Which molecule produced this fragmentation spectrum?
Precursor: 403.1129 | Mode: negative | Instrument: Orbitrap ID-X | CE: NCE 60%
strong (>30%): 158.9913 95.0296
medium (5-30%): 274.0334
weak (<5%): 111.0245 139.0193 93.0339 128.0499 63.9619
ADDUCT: [M-H]-
FORMULA: C20H21FN2O4S
SMILES: COCCCNC(=O)Cn1cc(S(=O)(=O)c2ccc(F)cc2)c2ccccc21
